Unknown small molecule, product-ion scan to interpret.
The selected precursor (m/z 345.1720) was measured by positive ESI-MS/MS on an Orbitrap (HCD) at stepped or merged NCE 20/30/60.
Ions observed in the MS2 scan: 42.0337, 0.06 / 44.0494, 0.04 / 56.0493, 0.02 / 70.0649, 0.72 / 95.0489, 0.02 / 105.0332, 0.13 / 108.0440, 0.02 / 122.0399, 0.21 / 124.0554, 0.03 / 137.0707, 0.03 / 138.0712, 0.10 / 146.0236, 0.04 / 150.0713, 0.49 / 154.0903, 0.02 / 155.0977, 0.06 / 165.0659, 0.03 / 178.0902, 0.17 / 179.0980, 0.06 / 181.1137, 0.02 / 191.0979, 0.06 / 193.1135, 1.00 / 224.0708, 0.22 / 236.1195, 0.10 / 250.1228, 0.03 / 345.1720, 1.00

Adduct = [M+H]+
Formula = C18H21FN4O2
Rdbe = 10
Smiles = CC(=NNC(=O)CN1CCN(c2ccc(F)cc2)CC1)c1ccco1
